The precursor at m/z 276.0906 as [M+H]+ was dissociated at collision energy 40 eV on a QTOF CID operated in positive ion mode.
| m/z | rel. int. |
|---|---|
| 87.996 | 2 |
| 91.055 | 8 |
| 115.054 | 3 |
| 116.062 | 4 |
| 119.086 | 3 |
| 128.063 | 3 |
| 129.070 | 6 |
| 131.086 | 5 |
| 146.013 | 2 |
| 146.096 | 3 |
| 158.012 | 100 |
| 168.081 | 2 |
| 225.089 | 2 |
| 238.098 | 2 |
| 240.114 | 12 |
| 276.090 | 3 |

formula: C14H14ClN3O
smiles: Cc1ccc2c(c1)CN(c1cn[nH]c(=O)c1Cl)CC2
